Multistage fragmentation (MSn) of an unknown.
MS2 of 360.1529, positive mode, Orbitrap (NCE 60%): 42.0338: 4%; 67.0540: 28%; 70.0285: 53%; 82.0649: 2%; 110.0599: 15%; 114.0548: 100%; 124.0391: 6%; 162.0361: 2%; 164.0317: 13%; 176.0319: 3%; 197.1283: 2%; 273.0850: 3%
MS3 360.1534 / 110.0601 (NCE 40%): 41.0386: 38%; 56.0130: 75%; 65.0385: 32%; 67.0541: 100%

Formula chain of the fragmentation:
C16H21F3N3O3+, minus C10H13F3N2O2 gives C6H8NO+
Q: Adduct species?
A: [M+H]+
Q: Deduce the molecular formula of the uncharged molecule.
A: C16H20F3N3O3
Q: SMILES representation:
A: c1ccc(C(F)(F)F)nc1OCC1CCN(C(=O)N2CCOCC2)C1
